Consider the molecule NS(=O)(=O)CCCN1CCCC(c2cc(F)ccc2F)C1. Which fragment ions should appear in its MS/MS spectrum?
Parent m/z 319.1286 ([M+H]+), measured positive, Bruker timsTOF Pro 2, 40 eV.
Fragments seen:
+++, 30-100% | 210.109
++, 5-30% | 122.027, 127.036, 134.027, 167.067, 198.110, 238.141, 319.129
